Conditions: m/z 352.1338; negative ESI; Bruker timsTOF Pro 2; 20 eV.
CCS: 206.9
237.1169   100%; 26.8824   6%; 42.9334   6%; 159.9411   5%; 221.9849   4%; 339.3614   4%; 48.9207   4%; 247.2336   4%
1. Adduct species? [M-H]-
2. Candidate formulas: C10H22F3N3O7 (+0.3 ppm), C16H23N3O4S (+0.4 ppm), C16H24ClN5S (-8.5 ppm); 66 CHNOPSFCl formulas within 10 ppm
3. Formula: C16H23N3O4S
4. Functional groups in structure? amide, alcohol, methoxy
5. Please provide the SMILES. COc1cc(C(=O)NC2CC(NC(=O)C3CCCCC3O)C2)sn1
